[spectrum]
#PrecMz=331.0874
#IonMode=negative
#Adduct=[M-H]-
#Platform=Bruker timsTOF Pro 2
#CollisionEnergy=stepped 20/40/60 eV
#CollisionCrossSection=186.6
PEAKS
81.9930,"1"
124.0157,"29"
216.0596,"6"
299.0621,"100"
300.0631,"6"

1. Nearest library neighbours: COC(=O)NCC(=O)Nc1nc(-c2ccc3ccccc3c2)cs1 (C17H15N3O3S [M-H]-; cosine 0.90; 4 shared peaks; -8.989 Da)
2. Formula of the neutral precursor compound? C15H16N4O3S
3. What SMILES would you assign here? COC(=O)NCC(=O)Nc1nnc(C2(c3ccccc3)CC2)s1
